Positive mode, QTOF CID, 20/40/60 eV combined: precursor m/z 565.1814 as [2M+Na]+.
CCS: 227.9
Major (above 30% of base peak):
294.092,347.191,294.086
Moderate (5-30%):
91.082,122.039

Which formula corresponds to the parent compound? C14H13N3O3. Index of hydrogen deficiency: 10. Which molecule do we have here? N-(1,3-dimethyl-2-oxo-2,3-dihydro-1H-1,3-benzodiazol-5-yl)furan-2-carboxamide. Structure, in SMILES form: Cn1c(=O)n(C)c2cc(NC(=O)c3ccco3)ccc21.
